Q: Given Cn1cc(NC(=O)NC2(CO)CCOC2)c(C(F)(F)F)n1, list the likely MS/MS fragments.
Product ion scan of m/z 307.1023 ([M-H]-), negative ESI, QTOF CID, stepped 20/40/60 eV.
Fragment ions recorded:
HIGH (>30%): 142.051
MID (5-30%): 164.044 149.020 307.103
LOW (<5%): 68.996
CCS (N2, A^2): 168.2
